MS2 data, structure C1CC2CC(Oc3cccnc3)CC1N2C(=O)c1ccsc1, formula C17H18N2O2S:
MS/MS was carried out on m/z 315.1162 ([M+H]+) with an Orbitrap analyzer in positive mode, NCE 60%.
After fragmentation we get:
68.0492  2 (C4H6N+)
85.0103  4 (C4H5S+)
91.0539  7 (C7H7+)
93.0696  14 (C7H9+)
95.0488  3 (C6H7O+)
96.0440  77 (C5H6NO+)
110.9896  100 (C5H3OS+)
128.0162  5 (C5H6NOS+)
